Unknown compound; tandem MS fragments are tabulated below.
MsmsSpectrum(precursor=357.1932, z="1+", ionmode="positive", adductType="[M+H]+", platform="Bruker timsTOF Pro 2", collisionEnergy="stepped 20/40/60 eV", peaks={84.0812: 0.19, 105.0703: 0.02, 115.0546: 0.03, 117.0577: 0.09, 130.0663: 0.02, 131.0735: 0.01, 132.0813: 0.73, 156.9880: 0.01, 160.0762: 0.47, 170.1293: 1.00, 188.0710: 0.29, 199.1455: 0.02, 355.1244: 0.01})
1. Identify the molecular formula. C19H24N4O3
2. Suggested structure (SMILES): O=C(CN1C(=O)CCc2ccccc21)N1CCCC(N2CCNC2=O)C1
